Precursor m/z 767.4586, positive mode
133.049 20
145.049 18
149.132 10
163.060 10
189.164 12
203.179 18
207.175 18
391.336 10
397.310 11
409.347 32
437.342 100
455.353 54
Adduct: [M+H]+
Formula: C41H66O13
Rdbe: 9
Np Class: Terpenoids > Triterpenoids > Oleanane triterpenoids
Smiles: CC1(C)CCC2(C(=O)O)CCC3(C)C(=CCC4C5(C)CCC(OC6OCC(O)C(O)C6OC6OC(CO)C(O)C(O)C6O)C(C)(CO)C5CCC43C)C2C1
Name: Cauloside C
Reported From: Hedera taurica, Caulophyllum thalictroides, Caulophyllum robustum, among others
Instrument: Orbitrap ID-X
Collision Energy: 20% (normalized)
